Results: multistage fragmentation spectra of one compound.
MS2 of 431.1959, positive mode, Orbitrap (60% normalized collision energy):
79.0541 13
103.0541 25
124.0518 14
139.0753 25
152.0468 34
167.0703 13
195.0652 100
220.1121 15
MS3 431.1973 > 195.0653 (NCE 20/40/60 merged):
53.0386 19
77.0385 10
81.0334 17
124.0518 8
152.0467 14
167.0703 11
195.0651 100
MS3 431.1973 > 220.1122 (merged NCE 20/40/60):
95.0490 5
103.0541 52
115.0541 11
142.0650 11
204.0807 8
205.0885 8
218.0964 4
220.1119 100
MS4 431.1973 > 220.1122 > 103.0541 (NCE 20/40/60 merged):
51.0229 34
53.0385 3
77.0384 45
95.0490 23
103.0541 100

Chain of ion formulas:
C26H27N2O4+ -(C16H16N2)-> C10H11O4+
C26H27N2O4+ -(C10H13NO4)-> C16H14N+ -(C8H7N)-> C8H7+
{"adduct": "[M+H]+", "formula": "C26H26N2O4", "class": "Organoheterocyclic compounds > Indoles and derivatives", "smiles": "COc1cc(C(=O)NCC(c2ccccc2)c2c[nH]c3ccccc23)cc(OC)c1OC"}
